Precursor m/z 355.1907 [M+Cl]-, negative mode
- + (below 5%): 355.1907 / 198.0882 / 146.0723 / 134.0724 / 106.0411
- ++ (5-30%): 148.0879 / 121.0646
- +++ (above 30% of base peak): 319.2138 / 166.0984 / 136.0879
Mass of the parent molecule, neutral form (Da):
320.2212
Formulas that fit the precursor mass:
C17H28N4O2 (+0.2 ppm), C17H36OS2 (+1.7 ppm), C10H28N10S (-1.9 ppm), C14H29FN4O3 (-3.3 ppm), C16H32O6 (+4.4 ppm); 7 CHNOPSFCl formulas within 5 ppm
Elemental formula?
C17H28N4O2
What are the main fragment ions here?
319.2138 C17H27N4O2-; 166.0984 C8H12N3O-; 148.0879 C8H10N3-; 136.0879 C7H10N3-; 121.0646 C6H7N3-
Identify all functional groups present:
amide
Record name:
N-(3-cyclopentylpropyl)-2-[5-(oxan-4-yl)-4H-1,2,4-triazol-3-yl]acetamide
SMILES:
O=C(Cc1nc(C2CCOCC2)n[nH]1)NCCCC1CCCC1
Instrument:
Orbitrap ID-X, MSn scans merged into one pseudo-MS2
Which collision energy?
stepped or merged NCE 15/20/40/60
